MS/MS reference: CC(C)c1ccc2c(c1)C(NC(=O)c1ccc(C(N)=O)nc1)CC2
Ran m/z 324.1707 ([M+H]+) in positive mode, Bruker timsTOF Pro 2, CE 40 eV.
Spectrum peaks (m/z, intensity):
strong (>30%): 163.0877 [C9H11N2O+] 143.0863 [C11H11+] 123.0560 [C6H7N2O+] 121.0403 [C6H5N2O+]
medium (5-30%): 279.1499 [C18H19N2O+] 159.1176 [C12H15+] 158.1055 157.1019 [C12H13+] 149.0355 [C7H5N2O2+] 142.0783 [C11H10+] 139.0508 137.0718 129.0707 [C10H9+] 128.0628 [C10H8+] 117.0708 [C9H9+] 78.0348 [C5H4N+]
weak (<5%): 172.1126 [C12H14N+] 166.0618 [C7H8N3O2+] 80.0507 [C5H6N+]
